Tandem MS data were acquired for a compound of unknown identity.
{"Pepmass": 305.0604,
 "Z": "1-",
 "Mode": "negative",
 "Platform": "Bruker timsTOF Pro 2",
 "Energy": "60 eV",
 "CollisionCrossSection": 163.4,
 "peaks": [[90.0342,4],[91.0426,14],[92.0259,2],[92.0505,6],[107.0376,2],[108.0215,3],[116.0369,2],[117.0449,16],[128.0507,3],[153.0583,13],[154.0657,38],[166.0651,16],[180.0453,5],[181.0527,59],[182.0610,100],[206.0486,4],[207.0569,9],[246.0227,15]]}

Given [M-H]-, one obtains M = 305.0604 + 1.0073 = 306.0677 Da.
Formula: C14H14N2O4S, +0.8 ppm, RDBE 9 (one of 71 candidates at 10 ppm).
Candidate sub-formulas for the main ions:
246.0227 C12H8NO3S-, loss of C2H5NO
117.0449 C7H5N2-, loss of C7H8O4S
92.0505 C6H6N-, loss of C8H7NO4S
91.0426 C6H5N-, loss of C8H8NO4S
90.0342 C6H4N-, loss of C8H9NO4S
Each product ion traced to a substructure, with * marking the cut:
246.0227 *Oc1ccccc1S(=O)(=O)Nc1ccccc1*
92.0505 *Nc1ccccc1*
91.0426 *Nc1ccccc1*
90.0342 *Nc1ccccc1*
Best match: COc1ccccc1S(=O)(=O)Nc1ccccc1C(N)=O [C14H14N2O4S]
